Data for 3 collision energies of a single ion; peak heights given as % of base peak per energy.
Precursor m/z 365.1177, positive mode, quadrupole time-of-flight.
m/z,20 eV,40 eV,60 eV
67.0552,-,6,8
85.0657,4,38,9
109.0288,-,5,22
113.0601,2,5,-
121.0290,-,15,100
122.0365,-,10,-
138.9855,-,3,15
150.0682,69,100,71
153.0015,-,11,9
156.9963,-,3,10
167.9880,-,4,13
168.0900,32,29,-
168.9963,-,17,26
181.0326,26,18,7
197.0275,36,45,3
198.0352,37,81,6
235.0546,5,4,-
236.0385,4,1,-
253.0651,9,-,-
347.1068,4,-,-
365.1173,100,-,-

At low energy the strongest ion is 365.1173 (C17H21N2O5S+), but at high energy 121.0290 (C7H5O2+) outgrows it.
adduct	[M+H]+
fragments	197.0275 C9H9O3S+, 181.0326 C9H9O2S+, 168.9963 C7H5O3S+, 168.0900 C8H12N2O2+, 153.0015 C7H5O2S+, 150.0682 C9H10O2+, 138.9855 C6H3O2S+, 122.0365 C7H6O2+
formula	C17H20N2O5S
name	3-[(3,4-dihydro-2H-1,5-benzodioxepine-7-sulfinyl)methyl]-5-(oxan-4-yl)-1,2,4-oxadiazole
smiles	O=S(Cc1noc(C2CCOCC2)n1)c1ccc2c(c1)OCCCO2
